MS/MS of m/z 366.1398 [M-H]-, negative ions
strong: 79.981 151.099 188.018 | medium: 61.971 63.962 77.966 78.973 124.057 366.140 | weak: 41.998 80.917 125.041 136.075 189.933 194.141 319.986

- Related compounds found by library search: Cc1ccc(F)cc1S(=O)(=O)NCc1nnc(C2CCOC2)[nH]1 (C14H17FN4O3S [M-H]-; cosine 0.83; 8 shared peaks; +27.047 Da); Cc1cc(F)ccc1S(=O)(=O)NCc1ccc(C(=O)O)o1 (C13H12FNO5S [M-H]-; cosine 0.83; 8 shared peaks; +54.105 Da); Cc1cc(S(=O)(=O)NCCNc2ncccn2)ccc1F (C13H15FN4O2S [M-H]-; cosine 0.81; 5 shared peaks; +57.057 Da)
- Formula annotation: C16H22FN5O2S
- Which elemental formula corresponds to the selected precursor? C16H21FN5O2S-
- Product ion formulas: 194.141 C9H16N5-, 188.018 C7H7FNO2S-, 151.099 C7H11N4-, 79.981 H2NO2S-, 78.973 HNO2S-, 77.966 NO2S-, 63.962 O2S-, 61.971 NOS-
- Which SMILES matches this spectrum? Cc1nc(NCCNS(=O)(=O)c2cc(F)ccc2C)cc(N(C)C)n1
- Which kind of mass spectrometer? Orbitrap ID-X, MSn scans merged into one pseudo-MS2
- Collision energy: stepped or merged NCE 20/40/45/60
